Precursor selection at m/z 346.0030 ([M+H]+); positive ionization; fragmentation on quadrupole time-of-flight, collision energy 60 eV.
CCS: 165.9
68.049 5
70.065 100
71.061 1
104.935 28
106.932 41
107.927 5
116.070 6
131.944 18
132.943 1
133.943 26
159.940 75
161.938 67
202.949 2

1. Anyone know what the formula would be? C11H12BrN3O5
2. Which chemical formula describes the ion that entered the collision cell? C11H13BrN3O5+
3. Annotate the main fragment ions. 116.070 C5H10NO2+; 70.065 C4H8N+; 68.049 C4H6N+
4. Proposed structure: O=C(O)C1CCCN1C(=O)Cn1cc(Br)c(=O)[nH]c1=O
